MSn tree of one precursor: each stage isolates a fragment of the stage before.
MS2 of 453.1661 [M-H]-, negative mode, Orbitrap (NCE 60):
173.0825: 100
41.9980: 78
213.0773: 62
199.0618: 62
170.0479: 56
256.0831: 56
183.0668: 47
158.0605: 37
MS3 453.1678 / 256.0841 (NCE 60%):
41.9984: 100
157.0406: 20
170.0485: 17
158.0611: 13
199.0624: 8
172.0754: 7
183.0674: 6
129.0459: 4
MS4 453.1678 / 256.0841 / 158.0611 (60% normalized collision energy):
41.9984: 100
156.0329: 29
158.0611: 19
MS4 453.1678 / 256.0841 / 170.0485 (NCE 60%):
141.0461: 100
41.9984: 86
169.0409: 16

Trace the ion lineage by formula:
C25H21N6O3-, minus C13H11NO gives C12H10N5O2-, minus C2H4N3O gives C10H6N2O-
- What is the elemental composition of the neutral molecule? C25H22N6O3
- SMILES: Cc1nc(-c2ccc(NC(=O)CN3C(=O)NC(C)(c4ccc5ccccc5c4)C3=O)cc2)n[nH]1
